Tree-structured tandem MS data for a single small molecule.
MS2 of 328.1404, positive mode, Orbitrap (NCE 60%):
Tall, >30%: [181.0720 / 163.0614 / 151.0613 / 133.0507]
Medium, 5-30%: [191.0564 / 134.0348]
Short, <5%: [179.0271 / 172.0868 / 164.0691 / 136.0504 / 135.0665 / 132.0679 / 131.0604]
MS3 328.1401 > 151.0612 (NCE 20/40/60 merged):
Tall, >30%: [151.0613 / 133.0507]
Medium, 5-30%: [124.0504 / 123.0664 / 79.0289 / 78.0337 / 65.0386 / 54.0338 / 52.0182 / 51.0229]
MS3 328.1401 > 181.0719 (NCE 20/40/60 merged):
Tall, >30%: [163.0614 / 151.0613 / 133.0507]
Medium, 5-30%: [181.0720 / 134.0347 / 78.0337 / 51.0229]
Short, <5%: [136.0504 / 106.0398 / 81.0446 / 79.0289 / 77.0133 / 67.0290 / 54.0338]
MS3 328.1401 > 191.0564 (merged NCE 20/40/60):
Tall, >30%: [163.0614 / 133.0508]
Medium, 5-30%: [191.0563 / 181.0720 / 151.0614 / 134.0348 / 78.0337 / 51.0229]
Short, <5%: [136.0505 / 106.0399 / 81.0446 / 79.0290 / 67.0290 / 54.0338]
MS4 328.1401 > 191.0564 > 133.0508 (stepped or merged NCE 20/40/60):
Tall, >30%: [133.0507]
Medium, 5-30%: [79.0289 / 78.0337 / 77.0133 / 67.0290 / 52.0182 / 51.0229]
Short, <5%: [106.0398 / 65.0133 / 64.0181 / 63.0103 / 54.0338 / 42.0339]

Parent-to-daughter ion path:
C16H18N5O3+ -(C10H11NO2)-> C6H7N4O+
C16H18N5O3+ -(C8H11NO)-> C8H7N4O2+ -(C2H2O2)-> C6H5N4+
What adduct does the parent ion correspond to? [M+H]+
Best-fit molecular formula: C16H17N5O3
SMILES: CCOc1ccccc1NC(=O)Cn1cnc2c(cnn2C)c1=O
